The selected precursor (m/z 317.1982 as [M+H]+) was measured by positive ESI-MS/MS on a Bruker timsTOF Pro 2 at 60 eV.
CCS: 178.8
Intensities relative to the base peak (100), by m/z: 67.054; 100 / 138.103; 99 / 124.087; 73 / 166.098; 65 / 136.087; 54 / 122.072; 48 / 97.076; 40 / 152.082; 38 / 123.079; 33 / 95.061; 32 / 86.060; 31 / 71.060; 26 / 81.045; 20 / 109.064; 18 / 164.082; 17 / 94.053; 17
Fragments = 166.098 C8H12N3O+, 138.103 C7H12N3+, 136.087 C7H10N3+, 124.087 C6H10N3+, 67.054 C5H7+
Formula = C17H24N4O2
Rdbe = 8
Groups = amide; morpholine; pyrimidine
Smiles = CN(C)c1nccc(C2CN(C(=O)CC3C=CCC3)CCO2)n1
Name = 2-(cyclopent-2-en-1-yl)-1-{2-[2-(dimethylamino)pyrimidin-4-yl]morpholin-4-yl}ethan-1-one
